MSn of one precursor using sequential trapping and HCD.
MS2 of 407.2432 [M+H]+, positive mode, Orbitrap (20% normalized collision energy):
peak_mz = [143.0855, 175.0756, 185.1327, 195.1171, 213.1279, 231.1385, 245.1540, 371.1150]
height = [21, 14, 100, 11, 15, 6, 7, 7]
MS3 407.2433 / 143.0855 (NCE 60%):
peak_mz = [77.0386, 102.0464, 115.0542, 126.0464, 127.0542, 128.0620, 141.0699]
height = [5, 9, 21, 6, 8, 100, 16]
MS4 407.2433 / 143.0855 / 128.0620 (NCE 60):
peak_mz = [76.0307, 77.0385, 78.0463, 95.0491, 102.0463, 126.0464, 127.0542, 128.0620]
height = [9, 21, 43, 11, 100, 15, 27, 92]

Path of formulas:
C23H35O6+, minus C12H24O6 gives C11H11+, minus CH3 gives C10H8+
FORMULA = C23H34O6
SMILES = C=C1C(=O)OC2CC(C)=C(C(C)CCCOC(C)=O)C(OC(=O)CC(C)CC)C12
